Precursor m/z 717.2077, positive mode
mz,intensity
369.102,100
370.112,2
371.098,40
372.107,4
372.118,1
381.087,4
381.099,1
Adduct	[2M+H]+
Formula	C18H18N2O4S
Precursor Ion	C36H37N4O8S2+
Instrument	Bruker timsTOF Pro 2
Collision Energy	40 eV
Ccs	256.4
